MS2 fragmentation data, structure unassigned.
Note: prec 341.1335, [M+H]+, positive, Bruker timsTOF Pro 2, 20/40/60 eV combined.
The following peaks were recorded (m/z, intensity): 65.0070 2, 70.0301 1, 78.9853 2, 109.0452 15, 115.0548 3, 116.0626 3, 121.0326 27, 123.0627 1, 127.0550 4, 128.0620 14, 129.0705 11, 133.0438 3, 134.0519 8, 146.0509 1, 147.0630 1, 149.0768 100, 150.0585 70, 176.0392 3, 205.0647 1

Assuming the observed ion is [M+H]+, M is 341.1335 - 1.0073 = 340.1262 Da.
Of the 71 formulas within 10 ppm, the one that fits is C16H21FN2O3S (+1.6 ppm, RDBE 7).
The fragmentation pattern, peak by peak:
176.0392 C6H10NO3S+, loss of C10H12FN
150.0585 C5H12NO2S+, loss of C11H10FNO
149.0768 C10H10F+, loss of C6H12N2O3S
134.0519 C9H7F+, loss of C7H15N2O3S
128.0620 C10H8+, loss of C6H14FN2O3S
121.0326 C4H9O2S+, loss of C12H13FN2O
109.0452 C7H6F+, loss of C9H16N2O3S; fluorobenzyl
Bond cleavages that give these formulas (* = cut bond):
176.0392 *C(=O)N1CCCS(=O)(=O)CC1
150.0585 *N1CCCS(=O)(=O)CC1
149.0768 *Cc1ccc(C2CC2)cc1F
134.0519 *c1ccc(C2CC2)cc1F
Structure: O=C(NCc1ccc(C2CC2)cc1F)N1CCCS(=O)(=O)CC1 (C16H21FN2O3S).
